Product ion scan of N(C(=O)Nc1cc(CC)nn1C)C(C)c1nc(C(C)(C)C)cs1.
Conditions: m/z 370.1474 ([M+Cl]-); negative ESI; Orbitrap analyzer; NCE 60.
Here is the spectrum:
109.064 : 40, 122.072 : 5, 124.087 : 100, 140.053 : 14
